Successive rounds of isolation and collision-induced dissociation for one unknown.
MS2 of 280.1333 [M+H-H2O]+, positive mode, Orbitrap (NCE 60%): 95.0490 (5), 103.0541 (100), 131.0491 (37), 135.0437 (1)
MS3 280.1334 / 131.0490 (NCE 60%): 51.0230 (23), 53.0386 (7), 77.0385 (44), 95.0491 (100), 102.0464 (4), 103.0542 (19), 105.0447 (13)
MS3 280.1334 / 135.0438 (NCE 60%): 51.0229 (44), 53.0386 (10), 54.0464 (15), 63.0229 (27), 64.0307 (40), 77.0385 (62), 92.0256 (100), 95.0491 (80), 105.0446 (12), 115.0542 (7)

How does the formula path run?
C18H18NO2+, minus C9H11NO gives C9H7O+
C18H18NO2+, minus C10H11N gives C8H7O2+
FORMULA: C18H19NO3
SMILES: COc1ccc(C(O)CNC(=O)C=Cc2ccccc2)cc1
NAME: (-)-aegeline
MAIN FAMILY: Rutaceae
